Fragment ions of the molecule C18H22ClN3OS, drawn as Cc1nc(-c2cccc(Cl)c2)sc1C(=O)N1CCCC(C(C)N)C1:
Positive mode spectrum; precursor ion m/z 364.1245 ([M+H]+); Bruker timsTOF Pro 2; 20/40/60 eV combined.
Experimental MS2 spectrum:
Minor, 0-5%: [138.011 / 210.014]
Moderate, 5-30%: [70.995 / 112.112 / 155.119 / 166.972 / 347.098]
Major, 30-100%: [207.999 / 235.994 / 364.125]
